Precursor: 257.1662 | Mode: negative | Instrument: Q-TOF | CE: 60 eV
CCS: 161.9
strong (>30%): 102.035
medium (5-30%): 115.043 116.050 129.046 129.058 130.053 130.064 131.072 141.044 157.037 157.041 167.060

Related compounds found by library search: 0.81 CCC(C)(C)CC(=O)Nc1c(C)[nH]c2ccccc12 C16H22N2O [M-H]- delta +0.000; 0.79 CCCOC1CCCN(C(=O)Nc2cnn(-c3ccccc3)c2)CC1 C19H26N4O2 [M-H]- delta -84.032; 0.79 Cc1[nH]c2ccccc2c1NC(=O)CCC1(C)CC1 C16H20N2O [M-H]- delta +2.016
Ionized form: [M-H]-
Which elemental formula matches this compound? C16H22N2O
Fragmentation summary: 157.041 C9H5N2O-; 131.072 C9H9N-; 130.053 C8H6N2-; 129.058 C9H7N-; 129.046 C8H5N2-
Top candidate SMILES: CCC(CC)CC(=O)Nc1c(C)[nH]c2ccccc12
What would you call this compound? 3-ethyl-N-(2-methyl-1H-indol-3-yl)pentanamide
